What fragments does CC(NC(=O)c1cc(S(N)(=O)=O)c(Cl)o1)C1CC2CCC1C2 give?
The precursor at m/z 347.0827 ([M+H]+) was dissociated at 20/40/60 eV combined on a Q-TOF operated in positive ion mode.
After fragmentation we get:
224.973 100
81.070 92
123.117 53
347.083 50
207.947 44
79.055 17
67.055 9
77.039 3
164.941 3
87.995 3
106.936 2
118.936 2
190.921 2
